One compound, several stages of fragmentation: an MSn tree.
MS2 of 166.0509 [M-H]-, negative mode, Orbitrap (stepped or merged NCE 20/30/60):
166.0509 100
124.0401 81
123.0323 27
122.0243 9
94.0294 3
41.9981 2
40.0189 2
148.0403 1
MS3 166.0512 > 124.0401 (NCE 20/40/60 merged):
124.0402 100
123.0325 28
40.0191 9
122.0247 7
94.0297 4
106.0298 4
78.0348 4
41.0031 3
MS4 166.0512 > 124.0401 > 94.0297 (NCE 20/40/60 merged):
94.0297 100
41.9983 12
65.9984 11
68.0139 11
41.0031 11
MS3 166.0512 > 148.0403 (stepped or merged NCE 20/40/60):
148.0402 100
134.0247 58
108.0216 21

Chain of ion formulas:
C8H8NO3- -(C2H2O)-> C6H6NO2- -(CH2O)-> C5H4NO-
C8H8NO3- -(H2O)-> C8H6NO2-
Molecular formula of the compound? C8H9NO3
Putative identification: 3-Hydroxyacetaminophen
Give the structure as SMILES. CC(=O)Nc1ccc(O)c(O)c1
